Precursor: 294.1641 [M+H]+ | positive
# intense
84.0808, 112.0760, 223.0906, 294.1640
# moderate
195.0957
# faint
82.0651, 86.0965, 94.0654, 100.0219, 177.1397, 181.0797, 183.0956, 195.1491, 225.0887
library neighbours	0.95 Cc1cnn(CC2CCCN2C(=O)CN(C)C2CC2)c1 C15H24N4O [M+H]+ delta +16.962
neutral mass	293.1562
formula	C15H23N3OS
precursor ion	C15H24N3OS+
smiles	Cc1csc(C2CCCCN2C(=O)CN(C)C2CC2)n1
name	2-[cyclopropyl(methyl)amino]-1-[2-(4-methyl-1,3-thiazol-2-yl)piperidin-1-yl]ethan-1-one
instrument	Bruker timsTOF Pro 2
collision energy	20 eV
ccs	167.9
